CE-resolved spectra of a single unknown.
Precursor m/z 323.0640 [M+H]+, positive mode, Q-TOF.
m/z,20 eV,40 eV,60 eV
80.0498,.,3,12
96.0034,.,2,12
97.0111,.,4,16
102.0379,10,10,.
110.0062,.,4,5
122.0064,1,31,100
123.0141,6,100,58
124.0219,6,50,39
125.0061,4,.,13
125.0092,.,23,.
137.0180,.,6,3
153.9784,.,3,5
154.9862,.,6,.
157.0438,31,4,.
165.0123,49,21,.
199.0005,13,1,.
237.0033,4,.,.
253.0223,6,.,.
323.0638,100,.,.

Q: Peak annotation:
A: 199.0005 C7H7N2OS2+; 165.0123 C7H5N2OS+; 157.0438 C6H9N2OS+; 97.0111 C5H5S+; 96.0034 C5H4S+
Q: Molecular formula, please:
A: C13H14N4O2S2
Q: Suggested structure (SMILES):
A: C(Sc1nnc(-c2sccc2C)o1)c1noc(C(C)C)n1
